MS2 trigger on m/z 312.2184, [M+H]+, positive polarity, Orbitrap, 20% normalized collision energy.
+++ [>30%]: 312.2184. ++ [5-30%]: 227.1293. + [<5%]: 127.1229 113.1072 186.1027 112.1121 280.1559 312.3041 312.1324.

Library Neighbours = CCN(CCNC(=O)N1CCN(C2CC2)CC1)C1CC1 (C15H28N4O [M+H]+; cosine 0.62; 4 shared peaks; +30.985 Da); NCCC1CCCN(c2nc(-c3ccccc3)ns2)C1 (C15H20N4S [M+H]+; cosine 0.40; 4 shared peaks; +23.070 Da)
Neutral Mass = 311.2110
Formula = C18H25N5
Fragments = 227.1293 C13H15N4+; 127.1229 C7H15N2+
Smiles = CCCN1CCN(c2nc(-c3cccc(C)c3)nnc2C)CC1
